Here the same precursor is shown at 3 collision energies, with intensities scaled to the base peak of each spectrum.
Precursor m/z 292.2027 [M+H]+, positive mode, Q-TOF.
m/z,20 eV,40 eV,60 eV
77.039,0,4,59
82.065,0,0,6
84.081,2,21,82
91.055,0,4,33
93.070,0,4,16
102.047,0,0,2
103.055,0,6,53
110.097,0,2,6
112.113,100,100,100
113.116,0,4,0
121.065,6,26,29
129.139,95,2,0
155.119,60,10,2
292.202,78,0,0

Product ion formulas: 155.119 C8H15N2O+; 129.139 C7H17N2+; 121.065 C8H9O+; 112.113 C7H14N+; 103.055 C8H7+; 93.070 C7H9+; 91.055 C7H7+; 84.081 C5H10N+. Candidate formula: C16H25N3O2. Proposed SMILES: CCN1CCCC(NC(=O)NC(C)c2cccc(O)c2)C1.
